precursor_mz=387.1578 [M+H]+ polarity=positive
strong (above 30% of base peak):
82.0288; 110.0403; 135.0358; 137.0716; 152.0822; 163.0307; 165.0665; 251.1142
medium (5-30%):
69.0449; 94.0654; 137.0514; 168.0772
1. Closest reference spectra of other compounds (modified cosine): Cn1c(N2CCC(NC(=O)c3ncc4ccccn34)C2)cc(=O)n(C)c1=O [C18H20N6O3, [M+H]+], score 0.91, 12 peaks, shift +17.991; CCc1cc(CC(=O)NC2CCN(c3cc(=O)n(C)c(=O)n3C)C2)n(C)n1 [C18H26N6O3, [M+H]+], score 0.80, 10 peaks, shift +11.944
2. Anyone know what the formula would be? C18H19FN6O3
3. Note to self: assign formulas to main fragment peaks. 251.1142 C11H15N4O3+, 152.0822 C7H10N3O+, 135.0358 C7H4FN2+
4. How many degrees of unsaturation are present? 12
5. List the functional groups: amide, pyridine, pyrrolidine, imidazole, pyrimidine, aryl fluoride
6. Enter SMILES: Cn1c(N2CCC(NC(=O)c3ncc4c(F)cccn34)C2)cc(=O)n(C)c1=O
7. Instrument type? Bruker timsTOF Pro 2
8. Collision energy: 60 eV
9. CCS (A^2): 187.9
